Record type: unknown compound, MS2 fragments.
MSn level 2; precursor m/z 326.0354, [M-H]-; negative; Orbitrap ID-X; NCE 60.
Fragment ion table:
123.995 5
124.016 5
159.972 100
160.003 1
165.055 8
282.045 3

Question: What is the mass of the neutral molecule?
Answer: 327.0429
Question: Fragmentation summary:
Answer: 282.045 C14H14Cl2NO-
Question: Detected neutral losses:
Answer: CO2 (carbon dioxide) to 282.045
Question: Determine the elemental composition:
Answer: C15H15Cl2NO3
Question: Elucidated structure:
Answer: O=C(O)C1C2CCC(C2)C1C(=O)Nc1ccc(Cl)c(Cl)c1
